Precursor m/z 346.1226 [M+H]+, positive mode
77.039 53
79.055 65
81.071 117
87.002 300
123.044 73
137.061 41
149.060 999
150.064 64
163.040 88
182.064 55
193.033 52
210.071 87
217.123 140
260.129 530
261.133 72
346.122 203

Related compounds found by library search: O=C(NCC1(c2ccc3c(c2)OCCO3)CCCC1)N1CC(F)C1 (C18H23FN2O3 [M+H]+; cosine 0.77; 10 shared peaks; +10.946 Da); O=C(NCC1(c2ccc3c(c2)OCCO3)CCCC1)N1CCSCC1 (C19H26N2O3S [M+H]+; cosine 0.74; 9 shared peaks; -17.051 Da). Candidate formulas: C17H19N3O3S (+1.8 ppm), C13H23F3NO2PS (+4.1 ppm), C15H16FN7S (-5.4 ppm); 71 CHNOPSFCl formulas within 10 ppm. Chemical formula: C17H19N3O3S. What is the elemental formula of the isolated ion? C17H20N3O3S+. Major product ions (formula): 260.129 C15H18NO3+; 149.060 C9H9O2+; 87.002 C2H3N2S+. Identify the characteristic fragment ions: 77.039 = phenyl. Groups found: amide, benzene ring. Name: N-{[1-(2,3-dihydro-1,4-benzodioxin-6-yl)cyclopentyl]methyl}-1,2,3-thiadiazole-5-carboxamide. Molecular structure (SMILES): O=C(NCC1(c2ccc3c(c2)OCCO3)CCCC1)c1cnns1. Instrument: Bruker timsTOF Pro 2. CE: stepped 20/40/60 eV. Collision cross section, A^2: 180.1.
